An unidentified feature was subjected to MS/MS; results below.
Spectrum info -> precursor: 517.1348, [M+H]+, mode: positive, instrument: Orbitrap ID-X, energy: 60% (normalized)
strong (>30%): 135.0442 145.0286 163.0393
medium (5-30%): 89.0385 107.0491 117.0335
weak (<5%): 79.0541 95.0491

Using [M+H]+, the arithmetic 517.1348 - 1.0073 gives 516.1275 Da for M.
Within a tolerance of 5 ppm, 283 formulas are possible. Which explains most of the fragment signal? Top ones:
C18H24N6O10S +0.1 ppm, 100%
C26H28O7S2 -0.2 ppm, 100%
C25H24O12 +1.4 ppm, 100%
Result: C25H24O12 (+1.4 ppm, RDBE 14). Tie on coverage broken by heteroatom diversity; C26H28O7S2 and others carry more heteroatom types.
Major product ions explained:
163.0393 C9H7O3+, loss of C16H18O9; caffeoyl acylium
145.0286 C9H5O2+, loss of C16H20O10
135.0442 C8H7O2+, loss of C17H18O10
117.0335 C8H5O+, loss of C17H20O11
89.0385 C7H5+, loss of C18H20O12
The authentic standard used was Dicaffeoylquinic acid, C25H24O12, SMILES O=C(C=Cc1ccc(O)c(O)c1)OC1CC(O)(C(=O)O)CC(OC(=O)C=Cc2ccc(O)c(O)c2)C1O.
Ontology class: Organooxygen compounds / Alcohols and polyols
